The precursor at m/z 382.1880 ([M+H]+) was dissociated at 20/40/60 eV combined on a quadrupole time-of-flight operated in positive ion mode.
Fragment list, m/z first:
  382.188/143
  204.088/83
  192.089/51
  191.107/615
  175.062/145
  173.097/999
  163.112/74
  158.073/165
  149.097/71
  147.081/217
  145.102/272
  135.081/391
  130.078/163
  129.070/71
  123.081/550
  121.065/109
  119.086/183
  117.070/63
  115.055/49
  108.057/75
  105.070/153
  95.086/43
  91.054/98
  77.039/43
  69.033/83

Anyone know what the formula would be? C20H23N5O3. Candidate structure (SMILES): c1(CNC(=O)c2nc3nc(C)cc(C)n3n2)ccc(C)cc1OC1CCOC1.
